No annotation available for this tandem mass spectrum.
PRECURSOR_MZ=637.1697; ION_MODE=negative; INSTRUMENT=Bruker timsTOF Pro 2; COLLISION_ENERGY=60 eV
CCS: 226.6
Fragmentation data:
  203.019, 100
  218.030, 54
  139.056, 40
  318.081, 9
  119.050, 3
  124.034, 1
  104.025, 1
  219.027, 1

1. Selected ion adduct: [2M-H]-
2. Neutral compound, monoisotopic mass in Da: 319.0890
3. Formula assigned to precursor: C26H35F2N2O10S2-
4. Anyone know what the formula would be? C13H18FNO5S
5. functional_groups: carboxylic acid; methoxy; sulfonamide; benzene ring; aryl fluoride
6. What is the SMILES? COc1ccc(S(=O)(=O)NC(C(=O)O)C(C)C)c(C)c1F
